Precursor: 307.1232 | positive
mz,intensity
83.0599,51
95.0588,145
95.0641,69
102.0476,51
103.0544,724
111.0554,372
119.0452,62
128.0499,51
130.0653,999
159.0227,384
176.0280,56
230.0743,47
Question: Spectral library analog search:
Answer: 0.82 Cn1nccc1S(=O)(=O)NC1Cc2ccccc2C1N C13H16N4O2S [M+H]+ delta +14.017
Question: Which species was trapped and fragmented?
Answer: [M+H]+
Question: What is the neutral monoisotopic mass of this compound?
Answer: 306.1150
Question: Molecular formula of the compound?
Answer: C14H18N4O2S
Question: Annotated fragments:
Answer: 130.0653 C9H8N+; 103.0544 C8H7+; 102.0476 C8H6+; 95.0588 C5H7N2+; 83.0599 C4H7N2+
Question: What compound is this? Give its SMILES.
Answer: Cc1cnn(C)c1S(=O)(=O)NC1Cc2ccccc2C1N
Question: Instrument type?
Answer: Bruker timsTOF Pro 2
Question: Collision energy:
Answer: 40 eV
Question: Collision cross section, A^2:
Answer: 215.6
